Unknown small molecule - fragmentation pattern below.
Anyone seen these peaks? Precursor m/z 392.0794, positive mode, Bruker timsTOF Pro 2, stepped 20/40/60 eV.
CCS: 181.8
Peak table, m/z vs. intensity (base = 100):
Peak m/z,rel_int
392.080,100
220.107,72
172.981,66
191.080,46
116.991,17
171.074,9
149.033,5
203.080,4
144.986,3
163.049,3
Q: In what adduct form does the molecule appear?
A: [M+H]+
Q: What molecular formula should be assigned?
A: C16H14ClF4N3O2
Q: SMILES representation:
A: O=C(c1cc(F)cc(Cl)c1O)N1CCCC(c2ncc(C(F)(F)F)[nH]2)C1
